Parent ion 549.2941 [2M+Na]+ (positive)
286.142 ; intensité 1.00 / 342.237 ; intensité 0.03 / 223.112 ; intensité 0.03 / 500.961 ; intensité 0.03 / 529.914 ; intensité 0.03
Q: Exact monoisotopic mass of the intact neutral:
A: 263.1521
Q: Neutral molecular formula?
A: C15H21NO3
Q: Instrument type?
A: Bruker timsTOF Pro 2
Q: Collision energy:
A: 40 eV
Q: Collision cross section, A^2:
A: 243.7
